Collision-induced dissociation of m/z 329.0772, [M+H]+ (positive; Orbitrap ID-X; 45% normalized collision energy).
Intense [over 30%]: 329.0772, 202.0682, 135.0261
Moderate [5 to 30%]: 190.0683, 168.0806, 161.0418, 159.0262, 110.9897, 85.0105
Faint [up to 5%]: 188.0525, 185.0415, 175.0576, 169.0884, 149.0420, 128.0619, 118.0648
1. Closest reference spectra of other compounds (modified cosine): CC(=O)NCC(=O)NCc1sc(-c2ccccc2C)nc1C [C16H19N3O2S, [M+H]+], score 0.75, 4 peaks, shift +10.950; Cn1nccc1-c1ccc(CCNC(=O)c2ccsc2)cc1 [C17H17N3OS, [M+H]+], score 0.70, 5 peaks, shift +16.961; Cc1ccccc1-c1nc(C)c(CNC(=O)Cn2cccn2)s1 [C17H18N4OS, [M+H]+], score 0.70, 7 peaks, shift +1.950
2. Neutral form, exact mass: 328.0704
3. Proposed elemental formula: C17H16N2OS2
4. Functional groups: amide, benzene ring, thiophene, thiazole
5. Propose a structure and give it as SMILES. Cc1ccccc1-c1nc(C)c(CNC(=O)c2ccsc2)s1
